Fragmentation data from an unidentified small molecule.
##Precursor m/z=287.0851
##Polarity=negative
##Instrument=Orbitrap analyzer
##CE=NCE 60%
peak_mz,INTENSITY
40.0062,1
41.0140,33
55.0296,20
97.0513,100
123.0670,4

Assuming [M+Cl]-, subtracting the adduct gives 287.0851 - 34.9694 = 252.1157 Da for the neutral.
Note: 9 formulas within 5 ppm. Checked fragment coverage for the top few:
C10H16N6S -0.1 ppm, 100%
C9H18ClFN4O +1.5 ppm, 34%
C8H18FN4O2P +2.2 ppm, 98%
C7H14F2N6O2 +4.2 ppm, 98%
C7H17FN6OS -4.6 ppm, 98%
Since C10H16N6S explains more fragment intensity than any rival, it was chosen (-0.1 ppm, RDBE 6).
Consistent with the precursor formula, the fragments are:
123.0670 C5H7N4-, loss of C5H9ClN2S
97.0513 C3H5N4-, loss of C7H11ClN2S
55.0296 C2H3N2-, loss of C8H13ClN4S
41.0140 CHN2-, loss of C9H15ClN4S
It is cimetidine, C10H16N6S; SMILES string CN=C(NC#N)NCCSCc1nc[nH]c1C.
